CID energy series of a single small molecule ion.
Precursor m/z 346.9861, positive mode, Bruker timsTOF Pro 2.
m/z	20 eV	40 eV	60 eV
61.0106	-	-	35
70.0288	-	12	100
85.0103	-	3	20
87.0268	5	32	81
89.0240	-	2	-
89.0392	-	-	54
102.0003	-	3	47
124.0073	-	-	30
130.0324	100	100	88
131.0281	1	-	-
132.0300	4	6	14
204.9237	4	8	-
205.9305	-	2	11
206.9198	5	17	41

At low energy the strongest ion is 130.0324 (C5H8NOS+), but at high energy 70.0288 (C3H4NO+) outgrows it.
{"adduct": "[M+H]+", "fragments": "130.0324 C5H8NOS+; 102.0003 C3H4NOS+; 87.0268 C4H7S+; 85.0103 C4H5S+; 70.0288 C3H4NO+; 61.0106 C2H5S+", "formula": "C12H12BrFN2O2S", "smiles": "O=C(Nc1cc(Br)ccc1F)C(=O)N1CCSCC1", "name": "N-(5-bromo-2-fluorophenyl)-2-oxo-2-(thiomorpholin-4-yl)acetamide"}
